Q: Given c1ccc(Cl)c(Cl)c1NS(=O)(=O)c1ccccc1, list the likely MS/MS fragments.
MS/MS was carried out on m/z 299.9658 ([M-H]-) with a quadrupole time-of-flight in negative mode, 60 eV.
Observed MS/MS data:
peak_mz | RA | assignment
---: | ---: | ---:
159.973 | 100 | C6H4Cl2N-
93.034 | 69 | 
141.001 | 17 | C6H5O2S-
77.039 | 7 | C6H5-
164.052 | 6 | 
160.038 | 3 | 
CCS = 169.9
